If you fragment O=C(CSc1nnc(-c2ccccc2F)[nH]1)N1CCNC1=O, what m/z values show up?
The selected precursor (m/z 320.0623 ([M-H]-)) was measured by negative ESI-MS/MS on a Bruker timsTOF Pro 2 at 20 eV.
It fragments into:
> {193.0108, 0.15}
> {203.0734, 0.05}
> {206.0187, 0.07}
> {208.0345, 0.05}
> {234.0140, 1.00}
> {246.0788, 0.13}
> {277.0562, 0.38}
> {320.0621, 0.61}
Ion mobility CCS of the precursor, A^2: 172.3
